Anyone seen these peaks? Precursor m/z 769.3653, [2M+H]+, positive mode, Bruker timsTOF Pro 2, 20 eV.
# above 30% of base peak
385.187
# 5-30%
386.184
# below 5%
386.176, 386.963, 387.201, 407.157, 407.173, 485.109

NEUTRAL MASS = 384.1798
FORMULA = C20H24N4O4
